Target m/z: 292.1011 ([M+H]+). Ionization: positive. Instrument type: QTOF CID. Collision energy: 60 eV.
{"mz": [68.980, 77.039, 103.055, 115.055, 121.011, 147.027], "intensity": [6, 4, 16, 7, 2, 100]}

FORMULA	C15H17NO3S
GROUPS	carboxylic acid, methoxy, tertiary amine, benzene ring, pyrrolidine, thiophene
SMILES	COC1(C(=O)O)CCN(Cc2csc3ccccc23)C1
NAME	1-[(1-benzothiophen-3-yl)methyl]-3-methoxypyrrolidine-3-carboxylic acid
